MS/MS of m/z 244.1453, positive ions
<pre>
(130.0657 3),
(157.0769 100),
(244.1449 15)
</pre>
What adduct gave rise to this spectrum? [M+H]+
Give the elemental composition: C14H17N3O
SMILES: c1ccc(-n2cccn2)c(CNC2CCOC2)c1
Instrument: Bruker timsTOF Pro 2
CE: 20 eV
